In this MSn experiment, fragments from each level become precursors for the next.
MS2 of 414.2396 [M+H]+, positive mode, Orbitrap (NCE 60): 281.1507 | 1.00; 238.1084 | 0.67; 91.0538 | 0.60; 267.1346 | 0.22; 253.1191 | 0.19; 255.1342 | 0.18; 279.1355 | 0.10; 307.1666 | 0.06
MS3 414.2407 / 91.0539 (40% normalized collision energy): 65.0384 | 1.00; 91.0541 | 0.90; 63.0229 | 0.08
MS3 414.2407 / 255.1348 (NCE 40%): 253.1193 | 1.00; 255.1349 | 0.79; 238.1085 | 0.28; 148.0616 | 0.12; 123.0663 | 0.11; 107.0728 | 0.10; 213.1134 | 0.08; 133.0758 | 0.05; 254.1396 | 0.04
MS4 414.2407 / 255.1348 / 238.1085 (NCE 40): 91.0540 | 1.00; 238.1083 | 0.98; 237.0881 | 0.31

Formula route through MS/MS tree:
C24H28N7+, minus C17H21N7 gives C7H7+
C24H28N7+, minus C11H13N gives C13H15N6+, minus H3N gives C13H12N5+
Question: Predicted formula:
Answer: C24H27N7
Question: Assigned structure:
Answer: Cc1ccc(Nc2nc(N3CCN(Cc4ccccc4)CC3)nc3c2cnn3C)cc1
